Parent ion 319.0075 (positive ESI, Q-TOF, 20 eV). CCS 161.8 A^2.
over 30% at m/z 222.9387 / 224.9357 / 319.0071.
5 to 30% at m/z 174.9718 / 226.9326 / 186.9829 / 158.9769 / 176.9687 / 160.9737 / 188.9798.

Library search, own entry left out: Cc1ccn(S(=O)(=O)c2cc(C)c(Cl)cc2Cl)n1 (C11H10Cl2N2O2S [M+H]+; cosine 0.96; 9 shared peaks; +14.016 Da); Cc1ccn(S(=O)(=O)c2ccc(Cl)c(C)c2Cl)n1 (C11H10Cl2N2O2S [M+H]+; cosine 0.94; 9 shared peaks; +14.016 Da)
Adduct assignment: [M+H]+
Possible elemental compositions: C12H9Cl2F5 (+0.2 ppm), C12H12Cl2N2O2S (+1.8 ppm), C10H5ClF6N2O (+2.4 ppm), C12H7N4O3PS (+8.1 ppm), C8H8ClN6O4P (-9.7 ppm); 94 CHNOPSFCl formulas within 10 ppm
Which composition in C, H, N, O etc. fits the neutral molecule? C12H12Cl2N2O2S
Identify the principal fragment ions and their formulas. 222.9387 C7H5Cl2O2S+; 158.9769 C7H5Cl2+
RDB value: 7
Tentative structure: Cc1cc(C)n(S(=O)(=O)c2cc(C)c(Cl)cc2Cl)n1
